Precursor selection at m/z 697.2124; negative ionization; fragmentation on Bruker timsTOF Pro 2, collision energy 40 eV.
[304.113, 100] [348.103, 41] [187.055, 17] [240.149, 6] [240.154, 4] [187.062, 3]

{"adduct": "[2M-H]-", "formula": "C16H19N3O4S", "smiles": "c1ccc2c(c1C(=O)O)N(S(=O)(=O)c1cn(CC(C)C)cn1)CC2"}
